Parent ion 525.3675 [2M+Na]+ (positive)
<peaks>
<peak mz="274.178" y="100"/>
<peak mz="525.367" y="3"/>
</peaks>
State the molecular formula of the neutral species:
C15H25NO2
Which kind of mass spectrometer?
Bruker timsTOF Pro 2
Energy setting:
stepped 20/40/60 eV
CCS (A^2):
235.0
